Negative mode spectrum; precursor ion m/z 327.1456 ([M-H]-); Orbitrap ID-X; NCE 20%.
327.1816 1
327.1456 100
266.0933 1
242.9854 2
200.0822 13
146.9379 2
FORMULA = C17H20N4O3
FRAGMENTS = 200.0822 C11H10N3O-
GROUPS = amide, secondary amine, benzene ring, morpholine, pyrimidine
SMILES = Cc1cc(=O)nc(-c2ccc(NC(=O)CC3COCCN3)cc2)[nH]1
